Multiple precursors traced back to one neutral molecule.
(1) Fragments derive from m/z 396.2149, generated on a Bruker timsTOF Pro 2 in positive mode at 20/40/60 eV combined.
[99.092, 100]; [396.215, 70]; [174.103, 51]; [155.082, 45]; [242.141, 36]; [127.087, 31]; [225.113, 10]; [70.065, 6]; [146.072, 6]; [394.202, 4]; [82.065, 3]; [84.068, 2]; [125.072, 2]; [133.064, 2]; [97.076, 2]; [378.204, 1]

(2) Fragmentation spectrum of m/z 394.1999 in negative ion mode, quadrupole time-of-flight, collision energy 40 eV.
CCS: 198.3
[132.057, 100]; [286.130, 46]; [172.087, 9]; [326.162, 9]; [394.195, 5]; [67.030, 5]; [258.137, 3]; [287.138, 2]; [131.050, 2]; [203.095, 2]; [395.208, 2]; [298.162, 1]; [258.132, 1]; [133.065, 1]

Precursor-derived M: 395.2076 from 396.2149 as [M+H]+; 395.2072 from 394.1999 as [M-H]-.
formula: C20H25N7O2
fragments: from the [M+H]+ precursor, 242.141 C13H16N5+, 174.103 C10H12N3+, 155.082 C7H11N2O2+, 127.087 C6H11N2O+, 99.092 C5H11N2+
smiles: CC(C(=O)Nc1nc2ccccc2n1CCCn1ccnc1)N1CCNCC1=O
name: N-{1-[3-(1H-imidazol-1-yl)propyl]-1H-1,3-benzodiazol-2-yl}-2-(2-oxopiperazin-1-yl)propanamide
